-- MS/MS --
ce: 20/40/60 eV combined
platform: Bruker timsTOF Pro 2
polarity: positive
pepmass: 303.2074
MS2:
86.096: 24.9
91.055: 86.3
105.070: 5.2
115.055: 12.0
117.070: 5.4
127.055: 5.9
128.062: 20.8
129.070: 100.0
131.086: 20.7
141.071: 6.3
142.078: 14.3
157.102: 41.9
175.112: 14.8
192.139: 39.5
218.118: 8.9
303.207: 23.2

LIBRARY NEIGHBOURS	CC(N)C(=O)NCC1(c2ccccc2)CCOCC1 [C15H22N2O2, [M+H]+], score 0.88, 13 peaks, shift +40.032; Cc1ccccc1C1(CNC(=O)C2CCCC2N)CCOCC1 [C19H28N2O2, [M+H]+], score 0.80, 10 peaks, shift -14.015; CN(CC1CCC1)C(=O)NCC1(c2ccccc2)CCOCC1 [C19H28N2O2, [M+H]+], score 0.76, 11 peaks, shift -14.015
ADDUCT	[M+H]+
FORMULA	C18H26N2O2
SMILES	O=C(NCC1CCC1)NCC1(c2ccccc2)CCOCC1
